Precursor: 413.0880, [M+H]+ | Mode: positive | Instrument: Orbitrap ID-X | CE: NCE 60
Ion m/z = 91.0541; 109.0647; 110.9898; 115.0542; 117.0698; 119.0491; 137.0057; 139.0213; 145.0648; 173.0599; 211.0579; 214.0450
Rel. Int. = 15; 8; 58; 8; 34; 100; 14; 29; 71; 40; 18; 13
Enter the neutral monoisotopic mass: 412.0803. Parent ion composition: C22H21O4S2+. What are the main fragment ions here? 173.0599 C11H9O2+; 145.0648 C10H9O+; 119.0491 C8H7O+; 117.0698 C9H9+; 110.9898 C5H3OS+. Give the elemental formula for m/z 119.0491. C8H7O+. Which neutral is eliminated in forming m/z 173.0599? C11H12O2S2. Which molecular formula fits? C22H20O4S2. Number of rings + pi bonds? 13. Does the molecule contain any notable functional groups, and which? ketone, benzene ring, thiophene. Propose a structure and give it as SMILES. c1cc(C)ccc1C(=O)C(CC(=O)c1ccsc1)S(=O)(=O)c1ccc(C)cc1. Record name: 1-(4-methylphenyl)-2-[(4-methylphenyl)sulfonyl]-4-(3-thienyl)-1,4-butanedione.
